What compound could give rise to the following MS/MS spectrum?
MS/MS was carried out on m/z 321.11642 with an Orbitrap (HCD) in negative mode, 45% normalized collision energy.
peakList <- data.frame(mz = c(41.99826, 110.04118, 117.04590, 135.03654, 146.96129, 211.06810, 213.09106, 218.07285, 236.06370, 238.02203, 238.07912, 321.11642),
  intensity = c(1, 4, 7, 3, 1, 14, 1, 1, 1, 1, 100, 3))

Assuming [M-H]-, subtracting the adduct gives 321.11642 + 1.0073 = 322.1237 Da for the neutral.
Formula: C18H15FN4O, +2.2 ppm, RDBE 13 (one of 28 candidates at 5 ppm).
Going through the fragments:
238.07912 C14H9FN3-, loss of C4H5NO
110.04118 C6H5FN-, loss of C12H9N3O
Annotated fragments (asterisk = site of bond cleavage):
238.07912 *c1nc(Nc2ccc(F)cc2)c2ccccc2n1
110.04118 *Nc1ccc(F)cc1
Final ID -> O=C(NC1CC1)c1nc(Nc2ccc(F)cc2)c2ccccc2n1 | C18H15FN4O
